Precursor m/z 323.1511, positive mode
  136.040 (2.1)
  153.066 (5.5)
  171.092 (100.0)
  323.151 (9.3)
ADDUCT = [M+H]+
FORMULA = C18H18N4O2
SMILES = n1cccn1-c1cccc(C(C)NC(=O)c2cc(C3CC3)on2)c1
INSTRUMENT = Bruker timsTOF Pro 2
COLLISION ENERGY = 20 eV
CCS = 177.8
